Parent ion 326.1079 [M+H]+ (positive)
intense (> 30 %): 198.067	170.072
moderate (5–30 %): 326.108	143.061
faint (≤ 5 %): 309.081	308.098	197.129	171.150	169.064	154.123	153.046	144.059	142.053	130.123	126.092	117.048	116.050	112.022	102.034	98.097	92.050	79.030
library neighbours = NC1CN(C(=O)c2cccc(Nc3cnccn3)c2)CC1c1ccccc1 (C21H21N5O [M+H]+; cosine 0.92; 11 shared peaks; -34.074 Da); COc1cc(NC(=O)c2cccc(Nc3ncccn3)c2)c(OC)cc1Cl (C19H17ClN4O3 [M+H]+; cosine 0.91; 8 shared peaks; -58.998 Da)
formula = C16H15N5OS
precursor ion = C16H16N5OS+
fragments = 198.067 C11H8N3O+, 170.072 C10H8N3+, 92.050 C6H6N+
smiles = Cc1csc(CNC(=O)c2cccc(Nc3ncccn3)c2)n1
name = N-[(4-methyl-1,3-thiazol-2-yl)methyl]-3-[(pyrimidin-2-yl)amino]benzamide
instrument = Bruker timsTOF Pro 2
collision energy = 20/40/60 eV combined
